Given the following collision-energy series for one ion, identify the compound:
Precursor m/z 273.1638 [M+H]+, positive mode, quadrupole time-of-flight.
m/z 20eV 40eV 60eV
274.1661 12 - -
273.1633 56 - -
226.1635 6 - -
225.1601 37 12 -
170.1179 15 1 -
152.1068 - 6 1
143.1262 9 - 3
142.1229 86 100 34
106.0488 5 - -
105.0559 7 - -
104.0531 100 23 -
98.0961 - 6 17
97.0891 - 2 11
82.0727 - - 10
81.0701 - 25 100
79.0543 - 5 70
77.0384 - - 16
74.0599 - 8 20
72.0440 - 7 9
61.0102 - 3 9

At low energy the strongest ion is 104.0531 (C4H10NS+), but at high energy 81.0701 (C6H9+) outgrows it.
FRAGMENTS	225.1601 C12H21N2O2+; 170.1179 C9H16NO2+; 142.1229 C8H16NO+; 104.0531 C4H10NS+; 98.0961 C6H12N+; 97.0891 C6H11N+; 81.0701 C6H9+; 79.0543 C6H7+
FORMULA	C13H24N2O2S
SMILES	C1N(C(=O)C(N)CCSC)CCOC12CCCC2
NAME	(2S)-2-amino-4-(methylsulfanyl)-1-{6-oxa-9-azaspiro[4.5]decan-9-yl}butan-1-one
